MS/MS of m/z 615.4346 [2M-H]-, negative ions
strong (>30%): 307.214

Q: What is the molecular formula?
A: C16H28N4O2
Q: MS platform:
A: Bruker timsTOF Pro 2
Q: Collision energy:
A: stepped 20/40/60 eV
Q: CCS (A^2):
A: 254.7
